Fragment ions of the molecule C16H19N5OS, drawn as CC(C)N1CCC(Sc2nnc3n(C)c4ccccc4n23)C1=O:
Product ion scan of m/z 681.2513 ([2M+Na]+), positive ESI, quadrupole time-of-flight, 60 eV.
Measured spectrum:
> 30 %	352.1203,227.0366
5–30 %	226.0282,180.0449,149.0807
